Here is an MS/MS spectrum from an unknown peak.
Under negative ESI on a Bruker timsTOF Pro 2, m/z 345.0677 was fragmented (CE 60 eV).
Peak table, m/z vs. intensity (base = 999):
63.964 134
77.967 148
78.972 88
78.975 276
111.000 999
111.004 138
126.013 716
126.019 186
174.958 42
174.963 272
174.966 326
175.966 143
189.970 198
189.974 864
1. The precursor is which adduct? [M-H]-
2. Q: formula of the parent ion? C14H18ClN2O4S-
3. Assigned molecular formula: C14H19ClN2O4S
4. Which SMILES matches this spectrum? OCCNC(=O)C1CCN(S(=O)(=O)c2ccc(Cl)cc2)CC1
